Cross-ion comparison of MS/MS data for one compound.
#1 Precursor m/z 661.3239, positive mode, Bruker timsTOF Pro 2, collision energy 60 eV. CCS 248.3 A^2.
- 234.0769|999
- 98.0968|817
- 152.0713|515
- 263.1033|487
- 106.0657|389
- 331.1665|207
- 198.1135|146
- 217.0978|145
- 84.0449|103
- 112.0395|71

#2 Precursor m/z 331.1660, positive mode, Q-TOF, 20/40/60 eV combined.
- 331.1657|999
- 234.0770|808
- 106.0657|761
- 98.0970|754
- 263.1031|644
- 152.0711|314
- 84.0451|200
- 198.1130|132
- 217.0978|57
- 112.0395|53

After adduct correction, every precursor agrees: 330.1583 from 661.3239 as [2M+H]+, 330.1587 from 331.1660 as [M+H]+.
MolecularFormula: C18H22N2O4. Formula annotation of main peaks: from the [2M+H]+ precursor, 263.1033 C13H15N2O4+, 234.0769 C12H12NO4+, 152.0713 C8H10NO2+, 106.0657 C7H8N+, 98.0968 C6H12N+. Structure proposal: O=C(O)CN(C(=O)C1CC(=O)N(C2CCCC2)C1)c1ccccc1. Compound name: 2-[1-(1-cyclopentyl-5-oxopyrrolidin-3-yl)-N-phenylformamido]acetic acid.
